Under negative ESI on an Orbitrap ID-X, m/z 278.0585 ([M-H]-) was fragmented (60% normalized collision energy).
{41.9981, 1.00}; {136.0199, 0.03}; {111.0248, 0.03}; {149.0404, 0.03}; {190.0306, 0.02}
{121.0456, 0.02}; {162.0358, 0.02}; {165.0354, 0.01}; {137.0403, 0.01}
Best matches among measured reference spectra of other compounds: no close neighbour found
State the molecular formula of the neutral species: C12H10FN3O4
Assigned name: Fidarestat
Elucidated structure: NC(=O)C1CC2(NC(=O)NC2=O)c2cc(F)ccc2O1
